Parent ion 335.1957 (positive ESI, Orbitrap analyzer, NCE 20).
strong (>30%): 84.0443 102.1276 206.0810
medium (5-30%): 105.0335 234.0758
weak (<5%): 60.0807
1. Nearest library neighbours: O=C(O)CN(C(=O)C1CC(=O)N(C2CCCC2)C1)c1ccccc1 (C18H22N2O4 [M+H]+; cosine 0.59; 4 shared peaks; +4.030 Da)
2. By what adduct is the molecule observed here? [M+H]+
3. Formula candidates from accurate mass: C11H23FN8O3 (+2.1 ppm), C18H26N2O4 (-2.5 ppm), C16H25F3N2O2 (+4.8 ppm); 13 CHNOPSFCl formulas within 5 ppm
4. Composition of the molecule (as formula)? C18H26N2O4
5. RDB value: 7
6. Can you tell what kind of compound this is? Amino acids, peptides, and analogues
7. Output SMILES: CCCN(CCC)C(=O)C(CCC(=O)O)NC(=O)c1ccccc1
8. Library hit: proglumide
